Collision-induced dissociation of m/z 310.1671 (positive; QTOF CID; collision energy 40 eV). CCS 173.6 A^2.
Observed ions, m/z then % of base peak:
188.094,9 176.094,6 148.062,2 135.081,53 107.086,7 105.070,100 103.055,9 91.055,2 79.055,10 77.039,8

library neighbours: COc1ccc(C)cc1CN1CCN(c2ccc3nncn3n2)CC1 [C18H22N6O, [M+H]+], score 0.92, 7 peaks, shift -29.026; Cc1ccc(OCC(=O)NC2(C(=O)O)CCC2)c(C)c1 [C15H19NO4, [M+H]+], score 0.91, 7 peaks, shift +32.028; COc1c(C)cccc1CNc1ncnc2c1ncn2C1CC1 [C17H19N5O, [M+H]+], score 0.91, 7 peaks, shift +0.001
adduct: [M+H]+
candidate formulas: C14H20FN5O2 (-0.9 ppm), C17H19N5O (+2.8 ppm), C15H29Cl2NO (-9.0 ppm), C11H24ClN5O3 (+9.9 ppm); 21 CHNOPSFCl formulas within 10 ppm
formula: C17H19N5O
smiles: COc1cccc(CNc2ncnc3c2ncn3C2CC2)c1C
